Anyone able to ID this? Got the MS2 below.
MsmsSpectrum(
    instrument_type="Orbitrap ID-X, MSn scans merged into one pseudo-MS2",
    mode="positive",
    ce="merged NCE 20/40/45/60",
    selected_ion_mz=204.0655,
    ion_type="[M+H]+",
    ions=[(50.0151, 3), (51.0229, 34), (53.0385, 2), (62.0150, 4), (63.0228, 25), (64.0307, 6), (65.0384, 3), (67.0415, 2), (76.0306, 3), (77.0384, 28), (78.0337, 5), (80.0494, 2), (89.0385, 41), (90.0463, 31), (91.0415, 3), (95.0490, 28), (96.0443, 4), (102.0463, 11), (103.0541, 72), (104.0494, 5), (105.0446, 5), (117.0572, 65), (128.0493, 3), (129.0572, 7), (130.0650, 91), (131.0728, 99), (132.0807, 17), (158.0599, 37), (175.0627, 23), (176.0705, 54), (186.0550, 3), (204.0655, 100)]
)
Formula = C11H9NO3
Smiles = Cc1nc(-c2ccco2)ccc1C(=O)O
Name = 6-(furan-2-yl)-2-methylpyridine-3-carboxylic acid
